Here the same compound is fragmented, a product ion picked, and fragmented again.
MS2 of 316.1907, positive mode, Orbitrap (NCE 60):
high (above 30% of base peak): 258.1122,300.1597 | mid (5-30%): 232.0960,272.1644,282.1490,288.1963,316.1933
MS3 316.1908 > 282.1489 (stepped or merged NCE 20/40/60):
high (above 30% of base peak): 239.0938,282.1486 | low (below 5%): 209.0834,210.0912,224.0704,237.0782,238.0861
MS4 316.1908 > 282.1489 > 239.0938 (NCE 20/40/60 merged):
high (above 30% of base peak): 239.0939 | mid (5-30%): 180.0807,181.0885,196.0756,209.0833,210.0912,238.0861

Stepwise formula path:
C19H26NO3+ -(CH6O)-> C18H20NO2+ -(C3H7)-> C15H13NO2+
adduct	[M+H]+
formula	C19H25NO3
smiles	COc1cc2c(cc1OC)C1=CC(=O)C(CC(C)C)CN1CC2
